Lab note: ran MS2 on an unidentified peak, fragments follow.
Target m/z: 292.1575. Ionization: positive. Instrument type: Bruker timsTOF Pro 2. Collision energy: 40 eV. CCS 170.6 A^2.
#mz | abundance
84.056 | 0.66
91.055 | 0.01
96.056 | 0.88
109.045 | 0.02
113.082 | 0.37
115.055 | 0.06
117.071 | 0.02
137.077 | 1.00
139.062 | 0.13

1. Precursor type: [M+H]+
2. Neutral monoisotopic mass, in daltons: 291.1495
3. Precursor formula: C14H19FN5O+
4. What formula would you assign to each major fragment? 137.077 C9H10F+; 96.056 C4H6N3+; 84.056 C3H6N3+
5. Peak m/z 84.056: C3H6N3+
6. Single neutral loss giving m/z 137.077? C5H9N5O
7. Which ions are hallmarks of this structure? 109.045 = fluorobenzyl
8. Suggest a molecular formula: C14H18FN5O
9. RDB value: 8
10. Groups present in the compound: urea; benzene ring; aryl fluoride
11. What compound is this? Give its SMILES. C(NC(=O)NCc1ncnn1C)c1cc(C)c(F)c(C)c1
